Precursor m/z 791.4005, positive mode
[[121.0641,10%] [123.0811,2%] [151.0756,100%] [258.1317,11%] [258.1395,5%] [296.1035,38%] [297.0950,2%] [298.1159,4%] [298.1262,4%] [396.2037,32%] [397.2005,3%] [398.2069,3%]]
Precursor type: [2M+H]+. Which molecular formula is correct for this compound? C21H25N5O3. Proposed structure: c12ncc(C(=O)N3CCCNCC3)cc1cnn2Cc1ccc(OC)cc1OC. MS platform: Bruker timsTOF Pro 2. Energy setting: 60 eV. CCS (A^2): 276.1.
